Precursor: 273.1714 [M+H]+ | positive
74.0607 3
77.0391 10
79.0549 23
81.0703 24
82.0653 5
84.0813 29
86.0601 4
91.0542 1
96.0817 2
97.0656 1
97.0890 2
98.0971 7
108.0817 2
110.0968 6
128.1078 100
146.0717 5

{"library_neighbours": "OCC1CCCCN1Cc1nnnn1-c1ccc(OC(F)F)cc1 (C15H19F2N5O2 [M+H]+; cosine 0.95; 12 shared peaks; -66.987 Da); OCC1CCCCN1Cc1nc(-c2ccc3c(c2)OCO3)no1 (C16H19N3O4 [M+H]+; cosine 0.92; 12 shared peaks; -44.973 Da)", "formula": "C15H20N4O", "diagnostic_ions": "84.0813 = tetrahydropyridinium (piperidine type); 77.0391 = phenyl", "smiles": "OCC1CCCCN1Cc1nncn1-c1ccccc1", "instrument": "Bruker timsTOF Pro 2", "collision_energy": "60 eV", "ccs": "163.4"}
